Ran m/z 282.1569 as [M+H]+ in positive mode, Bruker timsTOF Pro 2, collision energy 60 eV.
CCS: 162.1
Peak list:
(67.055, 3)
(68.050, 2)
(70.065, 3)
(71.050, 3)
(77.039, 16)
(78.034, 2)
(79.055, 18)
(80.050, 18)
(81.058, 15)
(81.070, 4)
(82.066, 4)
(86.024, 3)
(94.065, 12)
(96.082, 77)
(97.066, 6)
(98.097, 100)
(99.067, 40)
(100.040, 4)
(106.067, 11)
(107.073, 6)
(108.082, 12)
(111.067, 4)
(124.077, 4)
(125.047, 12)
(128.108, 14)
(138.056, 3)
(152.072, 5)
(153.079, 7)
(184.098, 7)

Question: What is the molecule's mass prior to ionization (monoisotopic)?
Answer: 281.1488
Question: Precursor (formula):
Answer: C12H20N5O3+
Question: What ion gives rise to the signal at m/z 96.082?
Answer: C6H10N+
Question: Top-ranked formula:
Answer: C12H19N5O3
Question: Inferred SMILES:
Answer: COC1CCCCN(CC(=O)Nc2ncnn2C)C1=O
